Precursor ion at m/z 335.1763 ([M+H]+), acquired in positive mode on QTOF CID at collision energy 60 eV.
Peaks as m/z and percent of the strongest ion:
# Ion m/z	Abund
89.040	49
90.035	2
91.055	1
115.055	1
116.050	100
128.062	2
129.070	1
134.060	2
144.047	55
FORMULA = C21H22N2O2
SMILES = Cc1ccc(C(=O)N2CCC(c3ccccc3)C(CO)C2)cc1C#N
